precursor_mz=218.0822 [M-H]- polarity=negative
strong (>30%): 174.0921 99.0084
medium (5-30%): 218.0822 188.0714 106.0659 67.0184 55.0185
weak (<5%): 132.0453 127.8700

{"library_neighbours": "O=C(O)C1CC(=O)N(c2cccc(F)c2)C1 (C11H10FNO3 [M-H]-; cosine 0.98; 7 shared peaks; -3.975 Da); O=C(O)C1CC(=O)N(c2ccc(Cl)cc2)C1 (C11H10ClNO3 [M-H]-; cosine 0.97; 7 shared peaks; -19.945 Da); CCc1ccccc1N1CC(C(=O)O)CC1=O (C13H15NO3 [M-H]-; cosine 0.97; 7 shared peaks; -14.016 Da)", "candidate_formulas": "C12H13NO3 (-0.3 ppm), C10H15F2NS (+0.7 ppm), C7H14ClN5O (+3.6 ppm), C6H14N5O2P (+4.4 ppm)", "formula": "C12H13NO3", "precursor_ion": "C12H12NO3-", "groups": "carboxylic acid; lactam; benzene ring", "smiles": "Cc1ccccc1N1CC(C(=O)O)CC1=O", "instrument": "Orbitrap ID-X", "collision_energy": "30% (normalized)"}
